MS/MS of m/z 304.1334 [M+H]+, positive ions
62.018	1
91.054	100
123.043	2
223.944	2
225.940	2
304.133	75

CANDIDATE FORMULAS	C20H17NO2 (+0.6 ppm), C12H18F5NO2 (+1.2 ppm), C10H15F2N7O2 (+2.0 ppm); 19 CHNOPSFCl formulas within 5 ppm
FORMULA	C20H17NO2
PRECURSOR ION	C20H18NO2+
FRAGMENTS	91.054 C7H7+
SMILES	O=C1CCCc2c1c1ccccc1c(=O)n2Cc1ccccc1
INSTRUMENT	Orbitrap ID-X
COLLISION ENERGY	NCE 20
